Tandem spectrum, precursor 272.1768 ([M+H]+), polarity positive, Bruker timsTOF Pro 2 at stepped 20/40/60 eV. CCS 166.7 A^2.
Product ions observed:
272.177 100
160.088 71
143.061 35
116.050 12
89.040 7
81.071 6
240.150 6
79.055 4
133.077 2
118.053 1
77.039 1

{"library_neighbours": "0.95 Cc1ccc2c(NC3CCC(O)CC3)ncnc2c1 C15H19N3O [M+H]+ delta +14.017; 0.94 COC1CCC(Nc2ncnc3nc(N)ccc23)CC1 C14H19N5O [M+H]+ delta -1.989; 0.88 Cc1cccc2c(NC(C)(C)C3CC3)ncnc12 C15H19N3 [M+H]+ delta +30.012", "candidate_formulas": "C15H26ClNO (-2.8 ppm), C8H23ClFN7 (+2.9 ppm), C16H21N3O (+3.9 ppm), C13H25N3OS (-8.5 ppm); 9 CHNOPSFCl formulas within 10 ppm", "formula": "C16H21N3O", "fragments": "240.150 C15H18N3+, 160.088 C9H10N3+, 143.061 C9H7N2+, 81.071 C6H9+, 79.055 C6H7+", "rdbe": "8", "groups": "methoxy; benzene ring; pyrimidine", "smiles": "COC1CCC(Nc2ncnc3ccc(C)cc23)CC1"}
